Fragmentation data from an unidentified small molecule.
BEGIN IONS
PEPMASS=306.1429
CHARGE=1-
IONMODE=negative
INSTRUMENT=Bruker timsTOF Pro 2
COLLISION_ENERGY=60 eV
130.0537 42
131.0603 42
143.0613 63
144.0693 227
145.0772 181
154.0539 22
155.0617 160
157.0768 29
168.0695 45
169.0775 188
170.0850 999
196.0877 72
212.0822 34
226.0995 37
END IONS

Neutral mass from [M-H]-: 306.1429 + 1.0073 = 307.1502 Da.
Accurate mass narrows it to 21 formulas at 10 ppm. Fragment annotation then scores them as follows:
C11H17N9O2 -1.1 ppm, 97%
C16H19F2N3O +1.8 ppm, 100%
C14H24F2NO2P -3.6 ppm, 98%
Alternative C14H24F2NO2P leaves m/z 131.0603 unexplained; C16H19F2N3O annotates it as C8H7N2-.
Fragment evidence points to C16H19F2N3O; deviation +1.8 ppm, 8 rings plus double bonds.
Top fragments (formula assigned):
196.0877 C12H10N3-, loss of C4H8F2O
170.0850 C11H10N2-, loss of C5H8F2NO
169.0775 C11H9N2-, loss of C5H9F2NO
155.0617 C10H7N2-, loss of C6H11F2NO
145.0772 C9H9N2-, loss of C7H9F2NO
144.0693 C9H8N2-, loss of C7H10F2NO
143.0613 C9H7N2-, loss of C7H11F2NO
Matched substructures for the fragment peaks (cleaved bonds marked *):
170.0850 *c1ccc2cnc(C3CC3)n2c1C
169.0775 *c1ccc2cnc(C3CC3)n2c1C
155.0617 *c1ccc2cnc(C3CC3)n2c1*
Here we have 3-cyclopropyl-N-(3,3-difluorobutyl)-5-methylimidazo[1,5-a]pyridine-6-carboxamide, C16H19F2N3O, whose SMILES is C(CNC(=O)c1ccc2cnc(C3CC3)n2c1C)C(C)(F)F.
